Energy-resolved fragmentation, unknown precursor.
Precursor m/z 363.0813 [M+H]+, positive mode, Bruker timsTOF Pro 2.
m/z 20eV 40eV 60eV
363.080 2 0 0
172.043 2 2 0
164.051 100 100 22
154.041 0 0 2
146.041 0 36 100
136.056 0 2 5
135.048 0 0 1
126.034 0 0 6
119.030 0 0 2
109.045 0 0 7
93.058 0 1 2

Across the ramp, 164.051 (C9H7FNO+) is the base peak at the low end and 146.041 (C9H5FN+) at the high end.
Q: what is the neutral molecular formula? C17H15FN2O4S. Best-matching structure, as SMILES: CS(=O)(=O)c1ccccc1NC(=O)C1CC(=O)Nc2cc(F)ccc21.
